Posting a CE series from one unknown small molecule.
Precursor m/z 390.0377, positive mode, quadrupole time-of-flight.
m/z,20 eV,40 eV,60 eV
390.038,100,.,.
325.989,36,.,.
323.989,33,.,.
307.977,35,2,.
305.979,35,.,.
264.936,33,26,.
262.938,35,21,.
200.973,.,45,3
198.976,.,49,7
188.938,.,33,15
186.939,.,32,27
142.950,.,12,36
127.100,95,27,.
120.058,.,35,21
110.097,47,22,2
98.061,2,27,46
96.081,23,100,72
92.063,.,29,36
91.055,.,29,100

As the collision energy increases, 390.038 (C15H21BrNO4S+) gives way to 91.055 (C7H7+) as the dominant ion.
Question: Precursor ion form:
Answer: [M+H]+
Question: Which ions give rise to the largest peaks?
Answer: 323.989 C10H15BrNO4S+, 305.979 C10H13BrNO3S+, 262.938 C8H8BrO3S+, 198.976 C8H8BrO+, 142.950 C5H4Br+, 127.100 C7H13NO+, 120.058 C8H8O+, 110.097 C7H12N+
Question: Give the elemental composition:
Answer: C15H20BrNO4S
Question: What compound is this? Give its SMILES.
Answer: CCOc1ccc(S(=O)(=O)N2CCOC3(CCC3)C2)cc1Br
